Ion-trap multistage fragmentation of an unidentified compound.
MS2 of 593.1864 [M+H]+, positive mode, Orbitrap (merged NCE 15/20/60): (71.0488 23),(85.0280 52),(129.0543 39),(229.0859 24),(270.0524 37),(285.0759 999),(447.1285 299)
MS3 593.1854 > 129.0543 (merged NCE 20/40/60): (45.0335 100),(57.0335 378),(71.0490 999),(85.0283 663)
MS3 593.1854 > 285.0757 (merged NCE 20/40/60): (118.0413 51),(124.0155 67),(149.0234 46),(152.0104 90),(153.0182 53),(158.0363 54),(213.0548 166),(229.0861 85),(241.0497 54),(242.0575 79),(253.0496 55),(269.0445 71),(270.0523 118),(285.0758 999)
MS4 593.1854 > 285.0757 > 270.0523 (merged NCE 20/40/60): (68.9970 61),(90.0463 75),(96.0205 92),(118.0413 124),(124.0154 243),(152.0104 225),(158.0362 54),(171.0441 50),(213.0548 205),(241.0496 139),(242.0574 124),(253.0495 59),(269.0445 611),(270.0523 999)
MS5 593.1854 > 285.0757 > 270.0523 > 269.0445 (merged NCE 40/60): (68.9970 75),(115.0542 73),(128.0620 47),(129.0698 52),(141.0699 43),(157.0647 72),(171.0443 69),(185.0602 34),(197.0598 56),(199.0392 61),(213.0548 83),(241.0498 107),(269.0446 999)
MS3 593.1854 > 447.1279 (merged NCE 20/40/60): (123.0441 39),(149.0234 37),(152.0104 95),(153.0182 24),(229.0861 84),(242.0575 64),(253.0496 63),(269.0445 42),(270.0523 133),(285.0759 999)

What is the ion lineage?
C28H33O14+ -(C22H24O11)-> C6H9O3+
C28H33O14+ -(C12H20O9)-> C16H13O5+ -(CH3)-> C15H10O5+ -(H)-> C15H9O5+
C28H33O14+ -(C6H10O4)-> C22H23O10+
formula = C28H32O14
class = Isoflavonoids / Isoflavonoid O-glycosides
smiles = COc1ccc(-c2coc3cc(OC4OC(COC5OC(C)C(O)C(O)C5O)C(O)C(O)C4O)cc(O)c3c2=O)cc1
